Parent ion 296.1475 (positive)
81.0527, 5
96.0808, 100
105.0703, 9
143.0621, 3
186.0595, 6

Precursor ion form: [M+Na]+. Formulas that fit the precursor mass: C14H19N5O (-2.5 ppm), C6H21ClFN9 (-3.5 ppm), C12H24N3O2P (-8.5 ppm), C13H24ClN3O (-9.2 ppm); 9 CHNOPSFCl formulas within 10 ppm. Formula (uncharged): C14H19N5O. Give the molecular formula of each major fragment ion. 96.0808 C6H10N+. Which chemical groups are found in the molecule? tertiary amine, pyrrolidine, pyrazole. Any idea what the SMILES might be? c1cnn(CC2CCCN2Cc2noc(C3CC3)n2)c1. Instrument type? Bruker timsTOF Pro 2. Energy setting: 40 eV. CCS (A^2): 167.4.
